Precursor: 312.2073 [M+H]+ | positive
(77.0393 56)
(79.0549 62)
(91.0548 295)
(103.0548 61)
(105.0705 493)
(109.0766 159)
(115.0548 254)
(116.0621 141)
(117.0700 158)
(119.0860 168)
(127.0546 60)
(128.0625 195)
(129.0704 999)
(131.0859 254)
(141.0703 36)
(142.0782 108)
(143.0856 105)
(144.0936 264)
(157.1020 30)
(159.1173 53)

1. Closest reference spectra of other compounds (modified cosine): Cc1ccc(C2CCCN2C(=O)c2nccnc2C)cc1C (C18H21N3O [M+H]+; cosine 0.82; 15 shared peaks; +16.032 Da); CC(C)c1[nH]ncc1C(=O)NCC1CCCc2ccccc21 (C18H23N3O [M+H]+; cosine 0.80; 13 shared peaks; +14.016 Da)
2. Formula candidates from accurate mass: C19H25N3O (+0.8 ppm), C11H29N5O3S (+2.9 ppm), C16H29N3OS (-10.0 ppm); 16 CHNOPSFCl formulas within 10 ppm
3. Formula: C19H25N3O
4. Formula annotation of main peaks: 129.0704 C10H9+; 105.0705 C8H9+; 91.0548 C7H7+
5. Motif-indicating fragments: 91.0548 = benzyl/tropylium
6. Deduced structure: Cc1ccc2c(c1)CN(C(=O)C(C)c1cnn(C)c1)C(C)(C)C2
7. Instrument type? Bruker timsTOF Pro 2
8. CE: 60 eV
9. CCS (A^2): 178.4
